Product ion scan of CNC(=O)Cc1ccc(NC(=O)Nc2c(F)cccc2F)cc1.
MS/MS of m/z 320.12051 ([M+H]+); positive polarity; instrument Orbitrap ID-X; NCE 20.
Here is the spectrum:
106.06507 (15, C7H8N+), 130.04622 (11, C6H6F2N+), 191.08144 (52, C10H11N2O2+), 261.08338 (35, C14H11F2N2O+), 289.07855 (100, C15H11F2N2O2+), 320.12029 (18, C16H16F2N3O2+)
